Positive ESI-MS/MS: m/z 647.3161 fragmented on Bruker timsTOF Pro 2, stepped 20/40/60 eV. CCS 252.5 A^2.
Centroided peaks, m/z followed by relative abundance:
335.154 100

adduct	[2M+Na]+
formula	C19H21FN2O
precursor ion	C38H42F2N4NaO2+
